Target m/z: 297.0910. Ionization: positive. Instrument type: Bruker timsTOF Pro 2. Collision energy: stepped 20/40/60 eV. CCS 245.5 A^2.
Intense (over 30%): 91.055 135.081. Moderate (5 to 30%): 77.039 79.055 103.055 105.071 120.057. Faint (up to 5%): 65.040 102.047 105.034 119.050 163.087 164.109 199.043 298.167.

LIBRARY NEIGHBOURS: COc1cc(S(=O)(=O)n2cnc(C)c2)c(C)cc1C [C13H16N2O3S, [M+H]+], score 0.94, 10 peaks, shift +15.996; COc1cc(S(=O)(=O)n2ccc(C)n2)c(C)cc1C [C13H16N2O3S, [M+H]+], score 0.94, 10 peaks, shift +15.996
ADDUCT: [M+H]+
NEUTRAL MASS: 296.0831
FORMULA: C13H16N2O4S
SMILES: COc1c(C)cc(C)cc1S(=O)(=O)Nc1cnoc1C
